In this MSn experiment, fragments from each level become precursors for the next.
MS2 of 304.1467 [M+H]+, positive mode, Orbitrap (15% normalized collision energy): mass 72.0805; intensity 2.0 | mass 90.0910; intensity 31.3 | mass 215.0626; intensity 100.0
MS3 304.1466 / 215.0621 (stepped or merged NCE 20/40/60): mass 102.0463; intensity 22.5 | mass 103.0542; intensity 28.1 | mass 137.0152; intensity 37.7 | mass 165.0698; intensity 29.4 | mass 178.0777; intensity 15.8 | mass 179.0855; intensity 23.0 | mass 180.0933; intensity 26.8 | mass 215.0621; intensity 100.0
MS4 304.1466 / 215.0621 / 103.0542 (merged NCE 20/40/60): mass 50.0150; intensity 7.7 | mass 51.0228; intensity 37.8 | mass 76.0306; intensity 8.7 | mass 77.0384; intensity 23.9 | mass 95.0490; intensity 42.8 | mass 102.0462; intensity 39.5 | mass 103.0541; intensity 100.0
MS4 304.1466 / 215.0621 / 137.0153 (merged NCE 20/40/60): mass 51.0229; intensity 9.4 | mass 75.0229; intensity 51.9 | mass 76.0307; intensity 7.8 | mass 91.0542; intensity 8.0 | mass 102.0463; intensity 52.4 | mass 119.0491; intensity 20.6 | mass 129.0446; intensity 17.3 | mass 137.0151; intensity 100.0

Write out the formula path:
C18H23ClNO+, minus C4H11NO gives C14H12Cl+, minus C6H5Cl gives C8H7+
C18H23ClNO+, minus C4H11NO gives C14H12Cl+, minus C6H6 gives C8H6Cl+
What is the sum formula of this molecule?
C18H22ClNO
Give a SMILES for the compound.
CN(C)CCOC(C)(c1ccccc1)c1ccc(Cl)cc1
Compound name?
Chlorphenoxamine
